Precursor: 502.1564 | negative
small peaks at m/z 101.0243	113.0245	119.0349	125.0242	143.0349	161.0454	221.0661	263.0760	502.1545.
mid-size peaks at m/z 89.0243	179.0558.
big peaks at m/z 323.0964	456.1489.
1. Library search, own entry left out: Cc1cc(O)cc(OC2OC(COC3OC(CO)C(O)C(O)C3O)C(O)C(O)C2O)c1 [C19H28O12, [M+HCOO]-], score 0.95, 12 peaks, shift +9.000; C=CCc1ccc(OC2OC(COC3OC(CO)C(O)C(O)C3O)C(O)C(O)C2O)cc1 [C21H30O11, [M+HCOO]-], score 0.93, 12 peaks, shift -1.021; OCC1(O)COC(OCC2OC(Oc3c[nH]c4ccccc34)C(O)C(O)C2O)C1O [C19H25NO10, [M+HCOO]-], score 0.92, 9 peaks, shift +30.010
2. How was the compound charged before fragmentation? [M+HCOO]-
3. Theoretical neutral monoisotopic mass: 457.1584
4. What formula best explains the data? C20H27NO11
5. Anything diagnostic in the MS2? 113.0245 = hexuronic-acid or hexose ring fragment
6. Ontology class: Carbohydrates and carbohydrate conjugates
7. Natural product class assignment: Amino acids and Peptides > Amino acid glycosides > Cyanogenic glycosides
8. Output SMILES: N#CC(OC1OC(COC2OC(CO)C(O)C(O)C2O)C(O)C(O)C1O)c1ccccc1
9. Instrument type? Orbitrap ID-X
10. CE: 15% (normalized)
